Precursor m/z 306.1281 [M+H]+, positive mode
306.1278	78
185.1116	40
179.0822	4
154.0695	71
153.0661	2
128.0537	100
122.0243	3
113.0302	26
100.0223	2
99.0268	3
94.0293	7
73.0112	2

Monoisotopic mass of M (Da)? 305.1198. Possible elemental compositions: C7H21ClFN7OS (+2.4 ppm), C15H19N3O2S (+3.4 ppm), C9H21F2N3O4S (-4.1 ppm), C12H23ClF3NS (+5.4 ppm), C7H18ClF2N7O2 (+9.7 ppm); 42 CHNOPSFCl formulas within 10 ppm. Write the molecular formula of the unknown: C15H19N3O2S. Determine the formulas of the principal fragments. 185.1116 C9H17N2S+; 179.0822 C9H11N2O2+; 154.0695 C8H12NS+; 128.0537 C6H10NS+; 113.0302 C5H7NS+; 94.0293 C5H4NO+. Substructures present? amide, pyridine, thiazole. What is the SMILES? CCc1nc(C)c(C(C)N(C)C(=O)c2ncccc2O)s1. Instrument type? Bruker timsTOF Pro 2. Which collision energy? 20/40/60 eV combined. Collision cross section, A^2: 173.0.
